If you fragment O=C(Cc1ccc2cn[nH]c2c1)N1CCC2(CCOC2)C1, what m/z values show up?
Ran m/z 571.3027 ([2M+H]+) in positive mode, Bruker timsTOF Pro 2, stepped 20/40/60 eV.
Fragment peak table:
strong (>30%): 286.1555
medium (5-30%): 128.1077 131.0608
Ion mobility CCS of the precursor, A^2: 282.7
